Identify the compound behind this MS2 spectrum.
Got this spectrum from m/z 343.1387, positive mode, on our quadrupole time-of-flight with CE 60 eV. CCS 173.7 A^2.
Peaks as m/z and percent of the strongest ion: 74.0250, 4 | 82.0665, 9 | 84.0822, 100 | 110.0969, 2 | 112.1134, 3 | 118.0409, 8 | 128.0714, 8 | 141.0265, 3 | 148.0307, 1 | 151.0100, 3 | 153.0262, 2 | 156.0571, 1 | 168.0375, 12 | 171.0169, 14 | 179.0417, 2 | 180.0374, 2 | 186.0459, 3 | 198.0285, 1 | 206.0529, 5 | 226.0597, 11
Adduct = [M+H]+
Precursor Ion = C15H18F3N4O2+
Fragments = 226.0597 C10H7F3N3+; 171.0169 C7H2F3N2+; 128.0714 C6H10NO2+; 84.0822 C5H10N+; 82.0665 C5H8N+
Diagnostic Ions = 84.0822 = tetrahydropyridinium (piperidine type)
Formula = C15H17F3N4O2
Rdbe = 8
Smiles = C1CN(C(=O)OCC)CCC1Nc1nc(C(F)(F)F)ccc1C#N
